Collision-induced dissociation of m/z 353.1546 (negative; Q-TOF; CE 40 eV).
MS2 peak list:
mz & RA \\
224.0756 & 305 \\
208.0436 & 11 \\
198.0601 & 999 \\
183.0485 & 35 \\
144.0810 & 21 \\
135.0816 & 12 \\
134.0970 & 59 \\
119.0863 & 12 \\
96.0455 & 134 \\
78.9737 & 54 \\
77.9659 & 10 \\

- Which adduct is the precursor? [M-H]-
- Fragmentation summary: 224.0756 C11H14NO2S-; 198.0601 C9H12NO2S-; 183.0485 C9H11O2S-; 96.0455 C5H6NO-; 78.9737 HNO2S-
- What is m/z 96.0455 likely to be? C5H6NO-
- Chemical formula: C17H26N2O4S
- Double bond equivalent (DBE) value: 6
- Suggested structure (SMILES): CCOC1CC1NC(=O)CCNS(=O)(=O)c1c(C)cc(C)cc1C
